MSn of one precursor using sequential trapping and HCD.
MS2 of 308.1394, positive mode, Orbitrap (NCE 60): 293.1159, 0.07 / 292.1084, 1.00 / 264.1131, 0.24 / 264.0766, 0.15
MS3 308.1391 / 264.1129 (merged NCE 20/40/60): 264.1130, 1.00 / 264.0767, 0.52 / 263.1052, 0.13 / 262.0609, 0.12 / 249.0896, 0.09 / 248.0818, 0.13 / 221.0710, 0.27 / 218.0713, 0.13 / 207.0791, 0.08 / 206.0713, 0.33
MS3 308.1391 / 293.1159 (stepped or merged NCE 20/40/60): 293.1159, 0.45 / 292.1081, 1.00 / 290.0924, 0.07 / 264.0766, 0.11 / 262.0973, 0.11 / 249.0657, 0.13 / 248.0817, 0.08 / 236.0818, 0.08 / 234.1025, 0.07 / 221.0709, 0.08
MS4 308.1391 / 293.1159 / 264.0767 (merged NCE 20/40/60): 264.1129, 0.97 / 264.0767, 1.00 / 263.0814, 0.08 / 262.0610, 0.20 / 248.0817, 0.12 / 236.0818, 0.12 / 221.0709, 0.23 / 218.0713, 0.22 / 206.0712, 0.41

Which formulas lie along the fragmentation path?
C18H18N3O2+, minus C2H4O gives C16H14N3O+
C18H18N3O2+, minus CH3 gives C17H15N3O2+, minus C2H5 gives C15H10N3O2+
Which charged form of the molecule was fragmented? [M+H]+. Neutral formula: C18H17N3O2. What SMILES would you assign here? c1ccc2c(c1)N=C(c1ccc(OC)c(OC)c1)C1=NCCN12.
